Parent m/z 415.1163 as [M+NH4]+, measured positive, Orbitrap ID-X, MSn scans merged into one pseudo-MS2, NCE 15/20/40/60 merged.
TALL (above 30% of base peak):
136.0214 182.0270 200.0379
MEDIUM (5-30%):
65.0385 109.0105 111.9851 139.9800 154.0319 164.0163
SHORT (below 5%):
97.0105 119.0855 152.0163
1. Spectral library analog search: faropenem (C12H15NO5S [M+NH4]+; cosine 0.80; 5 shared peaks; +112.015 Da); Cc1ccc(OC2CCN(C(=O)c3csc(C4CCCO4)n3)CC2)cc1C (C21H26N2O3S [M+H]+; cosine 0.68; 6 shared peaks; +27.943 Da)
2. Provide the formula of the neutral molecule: C17H19NO8S
3. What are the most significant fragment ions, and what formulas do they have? 200.0379 C8H10NO3S+; 182.0270 C8H8NO2S+; 164.0163 C8H6NOS+; 136.0214 C7H6NS+; 109.0105 C6H5S+
4. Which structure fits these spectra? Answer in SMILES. Cc1oc(=O)oc1COC(=O)C1=C(C2CCCO2)SC2C(C(C)O)C(=O)N12
5. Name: Faropenem daloxate
